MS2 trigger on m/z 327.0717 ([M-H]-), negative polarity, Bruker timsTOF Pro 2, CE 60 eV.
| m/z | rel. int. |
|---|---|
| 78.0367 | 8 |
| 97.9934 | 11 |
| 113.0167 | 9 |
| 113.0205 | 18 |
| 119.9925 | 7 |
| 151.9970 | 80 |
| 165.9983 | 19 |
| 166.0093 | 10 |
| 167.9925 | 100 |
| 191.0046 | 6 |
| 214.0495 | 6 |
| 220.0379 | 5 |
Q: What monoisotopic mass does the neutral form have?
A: 328.0794
Q: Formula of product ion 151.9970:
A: C7H3FNS-
Q: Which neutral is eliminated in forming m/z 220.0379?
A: C6H5NO
Q: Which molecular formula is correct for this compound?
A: C16H13FN4OS
Q: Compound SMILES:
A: Cn1ccnc1Sc1ccc(F)cc1NC(=O)c1cccnc1
